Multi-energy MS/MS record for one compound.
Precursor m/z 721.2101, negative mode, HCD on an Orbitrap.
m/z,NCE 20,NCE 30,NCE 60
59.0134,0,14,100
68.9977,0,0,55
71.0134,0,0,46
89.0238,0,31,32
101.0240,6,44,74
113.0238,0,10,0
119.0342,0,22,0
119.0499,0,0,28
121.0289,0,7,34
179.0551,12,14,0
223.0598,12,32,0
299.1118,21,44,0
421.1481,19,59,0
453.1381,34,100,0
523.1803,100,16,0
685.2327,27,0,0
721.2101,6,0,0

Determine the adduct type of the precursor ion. [M+Cl]-. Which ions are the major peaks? 685.2327 C31H41O17-; 299.1118 C14H19O7-; 223.0598 C11H11O5-; 179.0551 C6H11O6-; 121.0289 C7H5O2-; 119.0499 C8H7O-; 119.0342 C4H7O4-; 101.0240 C4H5O3-. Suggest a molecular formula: C31H42O17. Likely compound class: Lipids and lipid-like molecules > Saccharolipids. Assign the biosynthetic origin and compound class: Terpenoids / Monoterpenoids. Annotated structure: CC=C1C(OC2OC(CO)C(O)C(O)C2O)OC=C(C(=O)OC)C1CC(=O)OCC1OC(OCCc2ccc(O)cc2)C(O)C(O)C1O. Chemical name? Nuezhenide.
